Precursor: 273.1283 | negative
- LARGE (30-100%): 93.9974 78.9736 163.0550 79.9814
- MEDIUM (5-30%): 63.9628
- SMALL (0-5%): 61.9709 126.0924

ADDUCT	[M-H]-
CANDIDATE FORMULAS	C10H16F2N6O (+0.8 ppm), C12H22N2O3S (+1.7 ppm), C15H18F4 (+4.1 ppm), C13H23O4P (+8.0 ppm), C14H20F2O3 (-9.0 ppm); 18 CHNOPSFCl formulas within 10 ppm
FORMULA	C12H22N2O3S
PRECURSOR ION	C12H21N2O3S-
SMILES	NS(=O)(=O)CC1CCCN1C(=O)C1CCCCC1
INSTRUMENT	Bruker timsTOF Pro 2
COLLISION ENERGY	40 eV
CCS	165.4
